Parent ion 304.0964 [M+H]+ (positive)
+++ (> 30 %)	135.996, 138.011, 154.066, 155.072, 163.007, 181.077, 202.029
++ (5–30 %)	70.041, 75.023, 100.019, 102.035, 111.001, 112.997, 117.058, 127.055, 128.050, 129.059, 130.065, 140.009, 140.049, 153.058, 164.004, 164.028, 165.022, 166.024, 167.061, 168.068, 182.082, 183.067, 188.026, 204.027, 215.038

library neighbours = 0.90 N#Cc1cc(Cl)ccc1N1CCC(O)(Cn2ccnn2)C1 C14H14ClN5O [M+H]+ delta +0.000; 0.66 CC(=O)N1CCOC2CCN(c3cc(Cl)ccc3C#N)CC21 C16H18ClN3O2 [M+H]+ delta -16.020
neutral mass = 303.0887
formula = C14H14ClN5O
smiles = N#Cc1ccc(Cl)cc1N1CCC(O)(Cn2ccnn2)C1
instrument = Bruker timsTOF Pro 2
collision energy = 60 eV
ccs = 167.4
